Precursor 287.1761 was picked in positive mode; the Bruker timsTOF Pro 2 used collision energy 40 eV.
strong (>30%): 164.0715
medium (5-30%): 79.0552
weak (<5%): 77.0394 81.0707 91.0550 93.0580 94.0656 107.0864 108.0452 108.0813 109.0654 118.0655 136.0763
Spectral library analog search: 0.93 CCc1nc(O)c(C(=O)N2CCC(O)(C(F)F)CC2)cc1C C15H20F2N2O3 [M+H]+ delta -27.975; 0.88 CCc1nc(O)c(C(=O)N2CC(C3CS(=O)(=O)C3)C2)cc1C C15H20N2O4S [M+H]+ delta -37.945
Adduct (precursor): [M+H]+
Elemental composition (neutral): C17H22N2O2
Compound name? 3-{1-azaspiro[4.4]non-3-ene-1-carbonyl}-6-ethyl-5-methylpyridin-2-ol
Top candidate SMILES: CCc1nc(O)c(C(=O)N2CC=CC23CCCC3)cc1C
